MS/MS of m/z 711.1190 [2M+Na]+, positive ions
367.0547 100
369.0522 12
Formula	C14H12ClF3N4O
Instrument	Bruker timsTOF Pro 2
Collision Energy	20/40/60 eV combined
Ccs	292.1
